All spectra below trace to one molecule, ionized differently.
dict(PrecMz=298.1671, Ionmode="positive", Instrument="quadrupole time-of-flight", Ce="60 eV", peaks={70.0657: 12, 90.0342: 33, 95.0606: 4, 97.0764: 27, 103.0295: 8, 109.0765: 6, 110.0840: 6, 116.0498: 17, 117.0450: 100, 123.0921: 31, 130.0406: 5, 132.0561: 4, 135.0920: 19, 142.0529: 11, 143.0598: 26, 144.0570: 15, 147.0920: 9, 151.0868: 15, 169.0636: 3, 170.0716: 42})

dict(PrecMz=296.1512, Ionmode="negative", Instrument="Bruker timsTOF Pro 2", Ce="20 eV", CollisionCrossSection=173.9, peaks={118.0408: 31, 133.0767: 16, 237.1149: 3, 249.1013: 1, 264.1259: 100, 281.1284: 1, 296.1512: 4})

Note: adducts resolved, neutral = 297.1598 from 298.1671 as [M+H]+; 297.1585 from 296.1512 as [M-H]-.
formula: C16H19N5O
fragments: from the [M+H]+ precursor, 170.0716 C10H8N3+, 123.0921 C7H11N2+, 117.0450 C7H5N2+, 97.0764 C5H9N2+, 90.0342 C6H4N+
smiles: COC1CC(c2nc(C)c(C)[nH]2)N(c2ccc(C#N)nc2)C1
